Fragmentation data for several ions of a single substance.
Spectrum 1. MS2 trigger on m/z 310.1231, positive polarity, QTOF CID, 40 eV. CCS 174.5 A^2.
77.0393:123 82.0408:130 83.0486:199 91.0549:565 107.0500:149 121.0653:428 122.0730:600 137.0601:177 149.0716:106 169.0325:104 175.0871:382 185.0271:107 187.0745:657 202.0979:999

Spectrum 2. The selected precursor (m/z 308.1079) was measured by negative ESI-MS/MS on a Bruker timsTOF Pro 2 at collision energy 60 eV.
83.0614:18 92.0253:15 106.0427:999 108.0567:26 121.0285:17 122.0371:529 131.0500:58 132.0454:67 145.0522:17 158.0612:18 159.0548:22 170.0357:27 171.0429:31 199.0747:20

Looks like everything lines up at 309.1158 from 310.1231 as [M+H]+, 309.1152 from 308.1079 as [M-H]- neutral.
1. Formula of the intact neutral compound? C14H19N3O3S
2. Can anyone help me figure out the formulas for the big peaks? from the [M+H]+ precursor, 121.0653 C8H9O+, 107.0500 C7H7O+, 91.0549 C7H7+, 82.0408 C3H4N3+, 77.0393 C6H5+
3. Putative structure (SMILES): c1c(S(=O)(=O)Nc2ccnn2C(C)C)ccc(OC)c1C
